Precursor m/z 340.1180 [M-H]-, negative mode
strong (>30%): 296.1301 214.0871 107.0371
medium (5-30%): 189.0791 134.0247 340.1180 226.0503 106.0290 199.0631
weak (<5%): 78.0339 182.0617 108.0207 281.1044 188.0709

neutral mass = 341.1263
formula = C19H19NO5
rdbe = 11
smiles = COc1ccccc1Oc1ccc(NC(=O)C2(C(=O)O)CC2C)cc1
instrument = Bruker timsTOF Pro 2
collision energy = stepped 20/40/60 eV
ccs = 202.6
